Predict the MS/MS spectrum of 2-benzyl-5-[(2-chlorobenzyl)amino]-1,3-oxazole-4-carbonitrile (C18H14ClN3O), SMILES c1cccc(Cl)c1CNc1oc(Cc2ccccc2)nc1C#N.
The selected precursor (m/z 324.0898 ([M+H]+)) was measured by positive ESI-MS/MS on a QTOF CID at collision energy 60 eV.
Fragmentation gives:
(89.039, 24)(C7H5+) (91.054, 4)(C7H7+) (99.000, 13) (125.016, 100)(C7H6Cl+)
Ion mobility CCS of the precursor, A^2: 179.5
